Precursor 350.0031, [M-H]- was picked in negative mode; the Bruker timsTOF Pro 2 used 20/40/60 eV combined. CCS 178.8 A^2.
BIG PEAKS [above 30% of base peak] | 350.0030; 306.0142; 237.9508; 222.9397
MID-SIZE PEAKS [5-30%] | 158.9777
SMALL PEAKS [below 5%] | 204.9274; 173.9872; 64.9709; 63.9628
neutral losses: CO2 (carbon dioxide) to 306.0142
formula: C13H15Cl2NO4S
rdbe: 6
smiles: Cc1cc(Cl)c(Cl)cc1S(=O)(=O)N1CCC(C(=O)O)CC1
